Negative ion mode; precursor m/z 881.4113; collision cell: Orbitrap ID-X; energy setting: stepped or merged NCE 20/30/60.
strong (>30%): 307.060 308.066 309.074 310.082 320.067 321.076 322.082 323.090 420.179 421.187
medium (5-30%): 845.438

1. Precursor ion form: [M+Cl]-
2. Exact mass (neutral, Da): 846.4415
3. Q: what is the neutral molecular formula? C46H62N4O11
4. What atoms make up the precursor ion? C46H62ClN4O11-
5. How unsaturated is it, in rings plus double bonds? 18
6. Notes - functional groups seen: ester, lactam, ketone, phenol, alcohol, methoxy, tertiary amine
7. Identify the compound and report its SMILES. COC1C=COC2(C)Oc3c(C)c(O)c4c(c3C2=O)C2=NC3(CCN(CC(C)C)CC3)NC2=C(NC(=O)C(C)=CC=CC(C)C(O)C(C)C(O)C(C)C(OC(C)=O)C1C)C4=O
8. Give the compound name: Rifabutin
